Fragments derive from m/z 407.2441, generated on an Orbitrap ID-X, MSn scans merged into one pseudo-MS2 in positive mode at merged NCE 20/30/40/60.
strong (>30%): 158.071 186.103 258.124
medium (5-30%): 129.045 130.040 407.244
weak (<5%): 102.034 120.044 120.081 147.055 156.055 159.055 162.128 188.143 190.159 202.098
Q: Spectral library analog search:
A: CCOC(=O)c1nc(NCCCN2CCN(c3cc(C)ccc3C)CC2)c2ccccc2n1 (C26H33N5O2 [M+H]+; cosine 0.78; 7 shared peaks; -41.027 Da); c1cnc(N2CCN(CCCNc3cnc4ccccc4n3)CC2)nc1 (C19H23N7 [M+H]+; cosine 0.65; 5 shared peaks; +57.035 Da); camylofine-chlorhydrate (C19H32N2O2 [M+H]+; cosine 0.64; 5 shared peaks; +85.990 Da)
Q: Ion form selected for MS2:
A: [M+H]+
Q: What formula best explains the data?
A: C24H30N4O2
Q: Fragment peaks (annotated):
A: 258.124 C14H16N3O2+, 186.103 C11H12N3+, 158.071 C9H8N3+, 129.045 C8H5N2+
Q: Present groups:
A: ester, aniline nitrogen, benzene ring, pyrimidine
Q: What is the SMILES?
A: CCCCN(CCCNc1nc(C(=O)OCC)nc2ccccc12)c1ccccc1
